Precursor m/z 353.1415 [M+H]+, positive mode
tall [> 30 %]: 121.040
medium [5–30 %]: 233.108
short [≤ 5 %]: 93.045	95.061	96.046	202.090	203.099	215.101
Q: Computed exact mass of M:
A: 352.1336
Q: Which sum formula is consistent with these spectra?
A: C19H17FN4O2
Q: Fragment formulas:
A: 233.108 C13H14FN2O+, 203.099 C12H12FN2+
Q: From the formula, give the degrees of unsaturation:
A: 13
Q: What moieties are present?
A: amide; benzene ring; pyridine; pyrazole; aryl fluoride
Q: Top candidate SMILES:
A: O=C(Nc1ccncc1)C1CCOC1c1ccnn1-c1ccc(F)cc1
Q: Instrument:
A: Bruker timsTOF Pro 2
Q: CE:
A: 40 eV
Q: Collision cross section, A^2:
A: 182.1
